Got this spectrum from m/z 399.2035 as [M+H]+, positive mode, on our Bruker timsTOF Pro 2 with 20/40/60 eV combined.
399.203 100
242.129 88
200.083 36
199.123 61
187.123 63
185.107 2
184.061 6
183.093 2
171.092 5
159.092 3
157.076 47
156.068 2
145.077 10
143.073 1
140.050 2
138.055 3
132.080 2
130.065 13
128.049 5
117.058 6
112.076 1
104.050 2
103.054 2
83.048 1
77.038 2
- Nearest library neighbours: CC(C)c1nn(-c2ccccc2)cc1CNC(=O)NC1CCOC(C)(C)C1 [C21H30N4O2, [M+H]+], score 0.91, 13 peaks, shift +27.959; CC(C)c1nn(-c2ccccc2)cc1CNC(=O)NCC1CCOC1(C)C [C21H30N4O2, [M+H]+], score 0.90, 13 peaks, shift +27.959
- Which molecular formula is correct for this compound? C21H26N4O4
- Detected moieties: carboxylic acid, urea, benzene ring, pyrrolidine, pyrazole
- Structural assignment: CC(C)c1nn(-c2ccccc2)cc1CNC(=O)N1CC2COCC2(C(=O)O)C1
